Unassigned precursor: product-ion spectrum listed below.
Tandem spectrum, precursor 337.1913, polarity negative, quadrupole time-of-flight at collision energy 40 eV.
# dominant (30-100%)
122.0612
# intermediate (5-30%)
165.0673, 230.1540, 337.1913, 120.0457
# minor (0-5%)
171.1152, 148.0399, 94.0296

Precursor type [M-H]-; M(neutral) = 337.1913 + 1.0073 = 338.1986 Da.
Accurate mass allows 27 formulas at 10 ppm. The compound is C21H26N2O2 (-2.5 ppm, 10 rings plus double bonds).
Given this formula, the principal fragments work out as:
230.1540 C15H20NO-, loss of C6H5NO
165.0673 C8H9N2O2-, loss of C13H16
148.0399 C8H6NO2-, loss of C13H19N
122.0612 C7H8NO-, loss of C14H17NO
120.0457 C7H6NO-, loss of C14H19NO
Substructure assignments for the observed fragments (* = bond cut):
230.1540 *CC(=O)NC1CC(C)(C)CCc2ccccc21
165.0673 *NC(=O)CCc1ccc(=O)[nH]c1
148.0399 *C(=O)CCc1ccc(=O)[nH]c1
122.0612 *CCc1ccc(=O)[nH]c1
Conclusion: N-{7,7-dimethyl-6,7,8,9-tetrahydro-5H-benzo[7]annulen-5-yl}-3-(6-oxo-1,6-dihydropyridin-3-yl)propanamide, C21H26N2O2, CC1(C)CCc2ccccc2C(NC(=O)CCc2ccc(=O)[nH]c2)C1.
